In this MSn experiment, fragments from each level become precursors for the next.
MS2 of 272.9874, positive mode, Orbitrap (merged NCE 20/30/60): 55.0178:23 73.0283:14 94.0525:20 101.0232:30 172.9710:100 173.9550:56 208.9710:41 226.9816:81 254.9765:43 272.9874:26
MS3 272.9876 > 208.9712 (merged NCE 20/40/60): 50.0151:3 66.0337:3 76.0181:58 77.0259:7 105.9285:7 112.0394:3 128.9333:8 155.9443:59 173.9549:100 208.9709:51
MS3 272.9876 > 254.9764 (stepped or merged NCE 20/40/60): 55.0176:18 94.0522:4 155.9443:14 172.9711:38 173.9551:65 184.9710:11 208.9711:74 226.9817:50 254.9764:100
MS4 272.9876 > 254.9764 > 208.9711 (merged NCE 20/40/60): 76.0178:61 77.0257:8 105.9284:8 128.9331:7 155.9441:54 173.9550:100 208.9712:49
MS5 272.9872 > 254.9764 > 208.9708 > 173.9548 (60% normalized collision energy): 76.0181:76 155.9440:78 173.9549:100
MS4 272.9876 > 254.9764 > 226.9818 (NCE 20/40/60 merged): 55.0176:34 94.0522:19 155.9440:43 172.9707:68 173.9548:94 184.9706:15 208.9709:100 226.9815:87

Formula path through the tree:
C9H10BrN2O3+ -(CH4O3)-> C8H6BrN2+
C9H10BrN2O3+ -(H2O)-> C9H8BrN2O2+ -(CH2O2)-> C8H6BrN2+
C9H10BrN2O3+ -(H2O)-> C9H8BrN2O2+ -(CO)-> C8H8BrN2O+
1. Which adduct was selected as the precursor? [M+H]+
2. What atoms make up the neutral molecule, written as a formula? C9H9BrN2O3
3. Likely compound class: Organonitrogen compounds / N-arylamides
4. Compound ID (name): Bikinin
5. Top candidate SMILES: O=C(O)CCC(=O)Nc1ccc(Br)cn1
